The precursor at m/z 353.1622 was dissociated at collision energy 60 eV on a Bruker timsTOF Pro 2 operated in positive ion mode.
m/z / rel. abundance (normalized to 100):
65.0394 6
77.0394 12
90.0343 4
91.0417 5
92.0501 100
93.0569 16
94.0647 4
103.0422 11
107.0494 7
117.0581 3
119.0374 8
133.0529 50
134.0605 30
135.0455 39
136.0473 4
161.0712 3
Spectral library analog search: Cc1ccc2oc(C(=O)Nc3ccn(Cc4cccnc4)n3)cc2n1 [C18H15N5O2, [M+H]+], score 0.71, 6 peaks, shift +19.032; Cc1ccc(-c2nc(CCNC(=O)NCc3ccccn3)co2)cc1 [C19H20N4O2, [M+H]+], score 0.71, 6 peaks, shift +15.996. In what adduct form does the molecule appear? [M+H]+. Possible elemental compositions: C16H27ClF2N2S (-0.7 ppm), C19H20N4O3 (+3.9 ppm), C16H21F5N2O (-7.0 ppm), C12H17FN10O2 (+8.3 ppm), C16H22ClFN6 (-8.3 ppm); 54 CHNOPSFCl formulas within 10 ppm. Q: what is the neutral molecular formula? C19H20N4O3. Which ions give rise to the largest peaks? 134.0605 C8H8NO+, 92.0501 C6H6N+, 77.0394 C6H5+. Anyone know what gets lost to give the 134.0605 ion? C11H13N3O2. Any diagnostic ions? 77.0394 = phenyl. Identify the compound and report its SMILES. COc1ccc(-c2nnc(N3CCC(OCc4cccnc4)C3)o2)cc1.
